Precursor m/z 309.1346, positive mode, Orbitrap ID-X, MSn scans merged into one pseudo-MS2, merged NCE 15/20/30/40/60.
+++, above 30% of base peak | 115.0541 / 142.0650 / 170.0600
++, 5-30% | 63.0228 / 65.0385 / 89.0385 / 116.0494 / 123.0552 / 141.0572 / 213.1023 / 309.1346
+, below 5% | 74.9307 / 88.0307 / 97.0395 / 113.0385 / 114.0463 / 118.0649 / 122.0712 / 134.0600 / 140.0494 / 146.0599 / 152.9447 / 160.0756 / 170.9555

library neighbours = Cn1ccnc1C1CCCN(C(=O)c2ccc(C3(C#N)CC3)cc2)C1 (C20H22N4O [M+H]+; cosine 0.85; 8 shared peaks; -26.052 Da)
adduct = [M+H]+
formula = C17H16N4O2
rdbe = 12
groups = amide; benzene ring
smiles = O=C(NCCn1ncccc1=O)c1ccc(-n2cccc2)cc1
